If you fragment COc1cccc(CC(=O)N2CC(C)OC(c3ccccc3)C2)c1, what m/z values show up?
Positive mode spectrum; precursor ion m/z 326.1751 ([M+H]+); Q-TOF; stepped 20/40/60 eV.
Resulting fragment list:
mz,intensity,formula
77.039,11,C6H5+
91.054,39,C7H7+
105.070,20,C8H9+
121.065,100,C8H9O+
160.113,50,C11H14N+
178.123,71,C11H16NO+
308.165,20,C20H22NO2+
326.176,57,C20H24NO3+
